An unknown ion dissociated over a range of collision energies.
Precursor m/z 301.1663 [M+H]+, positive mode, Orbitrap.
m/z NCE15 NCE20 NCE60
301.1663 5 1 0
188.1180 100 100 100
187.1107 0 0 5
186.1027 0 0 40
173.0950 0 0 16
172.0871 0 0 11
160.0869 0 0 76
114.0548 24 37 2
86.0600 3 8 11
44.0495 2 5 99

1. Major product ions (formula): 188.1180 C11H14N3+, 186.1027 C11H12N3+, 172.0871 C10H10N3+, 160.0869 C9H10N3+, 114.0548 C5H8NO2+, 86.0600 C4H8NO+, 44.0495 C2H6N+
2. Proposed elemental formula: C16H20N4O2
3. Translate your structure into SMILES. CC(=O)N(C)CC(=O)N1CCCc2c1ccc1c2ncn1C
